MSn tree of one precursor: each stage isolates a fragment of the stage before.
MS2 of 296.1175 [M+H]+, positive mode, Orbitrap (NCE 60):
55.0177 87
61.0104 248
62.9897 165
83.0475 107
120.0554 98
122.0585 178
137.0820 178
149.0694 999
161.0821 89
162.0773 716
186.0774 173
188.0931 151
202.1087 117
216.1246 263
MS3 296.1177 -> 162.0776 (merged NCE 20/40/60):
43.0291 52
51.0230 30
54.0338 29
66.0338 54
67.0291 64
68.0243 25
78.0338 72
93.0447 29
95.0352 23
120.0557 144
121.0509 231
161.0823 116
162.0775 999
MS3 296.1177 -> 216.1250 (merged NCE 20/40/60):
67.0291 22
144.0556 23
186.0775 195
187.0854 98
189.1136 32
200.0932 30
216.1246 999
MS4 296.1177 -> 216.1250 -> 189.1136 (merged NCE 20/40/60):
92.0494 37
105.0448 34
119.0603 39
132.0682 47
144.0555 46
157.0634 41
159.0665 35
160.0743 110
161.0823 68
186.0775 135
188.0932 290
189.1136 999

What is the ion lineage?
C12H18N5O2S+ -(C5H10O2S)-> C7H8N5+
C12H18N5O2S+ -(CH4O2S)-> C11H14N5+ -(CHN)-> C10H13N4+
- Write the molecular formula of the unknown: C12H17N5O2S
- Give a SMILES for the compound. CCCc1cc(N2CC(S(C)(=O)=O)C2)n2ncnc2n1
